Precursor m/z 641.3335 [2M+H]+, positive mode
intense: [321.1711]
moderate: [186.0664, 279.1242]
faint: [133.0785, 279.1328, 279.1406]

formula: C19H20N4O
precursor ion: C38H41N8O2+
fragments: 321.1711 C19H21N4O+, 279.1242 C16H15N4O+, 186.0664 C10H8N3O+
rdbe: 12
smiles: Cc1cc(-n2cncn2)ccc1C(=O)Nc1ccc(C(C)C)cc1
name: 2-methyl-N-[4-(propan-2-yl)phenyl]-4-(1H-1,2,4-triazol-1-yl)benzamide
instrument: Bruker timsTOF Pro 2
collision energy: 60 eV
ccs: 284.9
